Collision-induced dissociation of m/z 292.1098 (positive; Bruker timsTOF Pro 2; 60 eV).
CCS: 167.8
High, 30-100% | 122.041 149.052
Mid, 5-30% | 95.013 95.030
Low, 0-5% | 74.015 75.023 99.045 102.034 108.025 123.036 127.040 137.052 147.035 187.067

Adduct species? [M+H]+. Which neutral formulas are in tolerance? C14H14FN3O3 (+2.1 ppm), C9H18ClN7S (-2.6 ppm), C9H14F5N3O2 (+6.5 ppm), C14H14F5N (-7.3 ppm); 36 CHNOPSFCl formulas within 10 ppm. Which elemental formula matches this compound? C14H14FN3O3. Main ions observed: 149.052 C8H6FN2+; 95.013 C5H3O2+. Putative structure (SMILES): c1cc2[nH]c(CNC(=O)C3(C(=O)OC)CC3)nc2cc1F.
